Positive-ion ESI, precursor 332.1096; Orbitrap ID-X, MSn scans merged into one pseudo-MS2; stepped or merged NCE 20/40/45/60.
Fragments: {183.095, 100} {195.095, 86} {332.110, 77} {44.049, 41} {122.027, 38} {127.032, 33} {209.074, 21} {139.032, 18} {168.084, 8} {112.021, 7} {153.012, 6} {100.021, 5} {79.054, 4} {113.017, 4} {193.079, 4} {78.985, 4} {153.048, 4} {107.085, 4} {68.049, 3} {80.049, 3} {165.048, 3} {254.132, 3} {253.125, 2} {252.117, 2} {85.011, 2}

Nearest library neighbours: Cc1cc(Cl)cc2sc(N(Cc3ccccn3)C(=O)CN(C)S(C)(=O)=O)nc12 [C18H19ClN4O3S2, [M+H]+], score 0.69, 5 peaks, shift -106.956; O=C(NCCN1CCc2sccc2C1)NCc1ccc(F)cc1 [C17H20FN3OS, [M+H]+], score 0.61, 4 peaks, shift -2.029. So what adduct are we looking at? [M+H]+. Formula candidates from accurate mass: C10H17ClF3N5O2 (+0.1 ppm), C13H21N3O3S2 (-0.3 ppm), C11H23FNO5PS (+1.4 ppm), C15H22ClNO3S (+4.3 ppm), C13H24ClF2NS2 (+5.0 ppm); 33 CHNOPSFCl formulas within 5 ppm. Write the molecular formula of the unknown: C13H21N3O3S2. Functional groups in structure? amide; sulfonamide; thiazole. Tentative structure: O=S(C)(=O)N(C)CC(=O)Nc1nc2c(s1)CC(CC)CC2.
